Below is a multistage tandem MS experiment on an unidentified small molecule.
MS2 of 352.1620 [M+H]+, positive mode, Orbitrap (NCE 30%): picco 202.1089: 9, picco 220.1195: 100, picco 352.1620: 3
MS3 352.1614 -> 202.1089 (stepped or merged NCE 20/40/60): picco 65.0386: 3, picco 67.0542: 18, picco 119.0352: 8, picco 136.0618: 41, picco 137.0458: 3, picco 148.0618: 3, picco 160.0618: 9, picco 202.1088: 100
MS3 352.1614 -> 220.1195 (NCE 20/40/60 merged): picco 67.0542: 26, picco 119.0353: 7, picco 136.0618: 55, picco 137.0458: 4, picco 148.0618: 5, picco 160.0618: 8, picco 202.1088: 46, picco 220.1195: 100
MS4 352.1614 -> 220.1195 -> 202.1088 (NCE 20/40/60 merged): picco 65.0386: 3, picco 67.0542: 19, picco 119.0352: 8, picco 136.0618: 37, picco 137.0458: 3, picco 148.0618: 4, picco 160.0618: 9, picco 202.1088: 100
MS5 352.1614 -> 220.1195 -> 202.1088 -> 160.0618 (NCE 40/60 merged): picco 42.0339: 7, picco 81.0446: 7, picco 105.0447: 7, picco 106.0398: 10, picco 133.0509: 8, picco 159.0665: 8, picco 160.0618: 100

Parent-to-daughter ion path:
C15H22N5O5+ -(C5H10O5)-> C10H12N5+
C15H22N5O5+ -(C5H8O4)-> C10H14N5O+ -(H2O)-> C10H12N5+ -(C3H6)-> C7H6N5+
- Molecular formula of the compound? C15H21N5O5
- Compound: N-2-Hydroxycyclopentyladenosine
- Identify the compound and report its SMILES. OCC1OC(n2cnc3c(NC4CCCC4O)ncnc32)C(O)C1O
